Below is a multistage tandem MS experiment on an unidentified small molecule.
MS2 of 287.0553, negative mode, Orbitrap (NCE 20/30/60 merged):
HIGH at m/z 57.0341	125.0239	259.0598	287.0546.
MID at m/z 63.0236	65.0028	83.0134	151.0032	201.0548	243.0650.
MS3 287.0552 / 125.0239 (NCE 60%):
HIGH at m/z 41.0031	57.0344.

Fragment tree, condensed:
C15H11O6-, minus C9H6O3 gives C6H5O3-
ADDUCT	[M-H]-
FORMULA	C15H12O6
CLASS	Flavonoids / Flavans
SMILES	O=C1c2c(O)cc(O)cc2OC(c2ccc(O)cc2)C1O
NAME	aromadendrin
